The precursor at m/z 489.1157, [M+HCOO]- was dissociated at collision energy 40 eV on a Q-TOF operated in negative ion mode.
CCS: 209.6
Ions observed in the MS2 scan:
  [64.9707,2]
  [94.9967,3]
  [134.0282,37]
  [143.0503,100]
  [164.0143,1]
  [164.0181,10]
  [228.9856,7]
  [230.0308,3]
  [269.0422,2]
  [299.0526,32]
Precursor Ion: C23H25N2O6S2-
Formula: C22H24N2O4S2
Rdbe: 12
Smiles: O=C(Cc1ccc(S(=O)(=O)N2CCCC2)s1)NCCOc1ccc2ccccc2c1
